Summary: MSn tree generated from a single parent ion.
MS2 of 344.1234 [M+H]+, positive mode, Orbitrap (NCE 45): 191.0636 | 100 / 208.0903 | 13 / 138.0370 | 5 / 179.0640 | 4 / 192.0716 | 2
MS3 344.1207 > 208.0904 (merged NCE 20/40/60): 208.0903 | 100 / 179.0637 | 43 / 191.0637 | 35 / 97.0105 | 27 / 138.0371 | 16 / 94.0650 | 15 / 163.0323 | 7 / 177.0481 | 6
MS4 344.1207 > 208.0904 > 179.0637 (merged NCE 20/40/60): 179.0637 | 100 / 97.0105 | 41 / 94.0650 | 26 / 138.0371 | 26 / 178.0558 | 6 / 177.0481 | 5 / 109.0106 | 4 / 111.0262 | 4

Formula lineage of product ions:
C18H19FN3OS+ -(C8H5FO)-> C10H14N3S+ -(CH3N)-> C9H11N2S+
formula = C18H18FN3OS
smiles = Cn1cc(-c2cccs2)nc1CCNC(=O)Cc1ccc(F)cc1
